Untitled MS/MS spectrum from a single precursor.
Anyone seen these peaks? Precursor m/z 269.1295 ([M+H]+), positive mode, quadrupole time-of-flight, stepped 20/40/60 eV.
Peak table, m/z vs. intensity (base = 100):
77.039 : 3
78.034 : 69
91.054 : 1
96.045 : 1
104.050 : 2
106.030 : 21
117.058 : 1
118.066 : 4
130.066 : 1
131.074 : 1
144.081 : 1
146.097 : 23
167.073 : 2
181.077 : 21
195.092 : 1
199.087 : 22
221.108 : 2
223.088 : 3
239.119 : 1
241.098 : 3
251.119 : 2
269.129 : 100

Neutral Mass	268.1212
Precursor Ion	C16H17N2O2+
Fragments	199.087 C12H11N2O+, 181.077 C12H9N2+, 146.097 C10H12N+, 106.030 C6H4NO+, 78.034 C5H4N+
Diagnostic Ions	77.039 = phenyl
Formula	C16H16N2O2
Rdbe	10
Groups	amide, benzene ring, pyridine
Smiles	O=C(c1ccccn1)N(c1ccccc1)C1CCOC1
